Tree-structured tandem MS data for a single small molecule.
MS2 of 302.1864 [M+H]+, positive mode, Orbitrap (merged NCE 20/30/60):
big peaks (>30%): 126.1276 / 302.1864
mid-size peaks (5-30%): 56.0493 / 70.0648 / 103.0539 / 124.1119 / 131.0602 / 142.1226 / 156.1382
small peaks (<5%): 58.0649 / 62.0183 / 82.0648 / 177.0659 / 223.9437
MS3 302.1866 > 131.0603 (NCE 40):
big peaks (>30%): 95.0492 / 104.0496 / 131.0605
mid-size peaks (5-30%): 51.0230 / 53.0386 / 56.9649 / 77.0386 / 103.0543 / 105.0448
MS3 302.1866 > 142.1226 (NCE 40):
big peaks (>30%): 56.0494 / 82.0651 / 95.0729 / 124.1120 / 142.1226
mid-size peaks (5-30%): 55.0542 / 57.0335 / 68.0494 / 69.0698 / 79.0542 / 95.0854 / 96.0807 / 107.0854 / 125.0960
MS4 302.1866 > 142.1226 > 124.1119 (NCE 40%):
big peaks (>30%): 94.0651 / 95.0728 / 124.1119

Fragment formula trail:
C17H24N3O2+ -(C9H17NO2)-> C8H7N2+
C17H24N3O2+ -(C9H8N2O)-> C8H16NO+ -(H2O)-> C8H14N+
FORMULA: C17H23N3O2
SMILES: CCC1(CO)CCN(C(=O)Cn2cc3ccccc3n2)CC1
